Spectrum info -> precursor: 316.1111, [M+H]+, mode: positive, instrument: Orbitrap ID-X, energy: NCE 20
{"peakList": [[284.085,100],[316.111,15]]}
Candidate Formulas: C16H17N3O2S (-1.0 ppm), C14H11F2N7 (-1.8 ppm), C13H15F2N3O4 (+2.4 ppm), C18H18ClNO2 (+3.9 ppm); 24 CHNOPSFCl formulas within 5 ppm
Formula: C16H17N3O2S
Fragments: 284.085 C15H14N3OS+
Smiles: COc1ccccc1C(CNc1ncnc2ccsc12)OC
